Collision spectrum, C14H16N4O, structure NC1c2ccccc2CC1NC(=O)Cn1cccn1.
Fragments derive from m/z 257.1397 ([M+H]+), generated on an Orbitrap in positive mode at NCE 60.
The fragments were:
81.0443 100
129.0695 13
132.0804 10
128.0617 10
144.0805 10
53.0384 8
54.0336 7
115.0539 7
130.0648 5
131.0726 5
117.0695 4
116.0617 4
145.0644 3
52.0180 2
